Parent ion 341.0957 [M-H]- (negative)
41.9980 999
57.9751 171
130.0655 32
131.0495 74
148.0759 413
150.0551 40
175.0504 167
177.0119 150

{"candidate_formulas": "C10H22N4O5S2 (-0.5 ppm), C16H20FO5P (-0.8 ppm), C11H21ClFN4O3P (+1.7 ppm), C18H18N2O3S (-2.4 ppm), C10H20ClFN6O2S (-3.3 ppm); 47 CHNOPSFCl formulas within 5 ppm", "formula": "C18H18N2O3S", "fragments": "177.0119 C8H5N2OS-; 148.0759 C9H10NO-; 131.0495 C9H7O-; 57.9751 CNS-; 41.9980 CNO-", "diagnostic_ions": "41.9980 = cyanate", "rdbe": "11", "smiles": "COC(=O)c1ccccc1NC(=S)NC(=O)CCc1ccccc1", "instrument": "Orbitrap ID-X", "collision_energy": "NCE 60%"}
